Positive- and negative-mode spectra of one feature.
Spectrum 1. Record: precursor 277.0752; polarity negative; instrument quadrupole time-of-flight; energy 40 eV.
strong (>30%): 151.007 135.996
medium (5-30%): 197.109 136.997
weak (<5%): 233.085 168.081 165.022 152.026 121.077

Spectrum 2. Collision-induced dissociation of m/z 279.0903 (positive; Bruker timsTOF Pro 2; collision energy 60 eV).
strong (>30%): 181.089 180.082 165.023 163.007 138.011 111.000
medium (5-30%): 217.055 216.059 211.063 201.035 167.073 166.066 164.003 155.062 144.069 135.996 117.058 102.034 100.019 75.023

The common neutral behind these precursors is 278.0825 from 277.0752 as [M-H]-, 278.0830 from 279.0903 as [M+H]+.
Formula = C14H15ClN2O2
Fragments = from the [M-H]- precursor, 197.109 C13H13N2-; 165.022 C8H6ClN2-; 152.026 C8H7ClN-; 151.007 C7H4ClN2-; 135.996 C7H3ClN-
Name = 1-(4-chloro-2-cyanophenyl)-4-methylpiperidine-4-carboxylic acid
Smiles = CC1(C(=O)O)CCN(c2ccc(Cl)cc2C#N)CC1
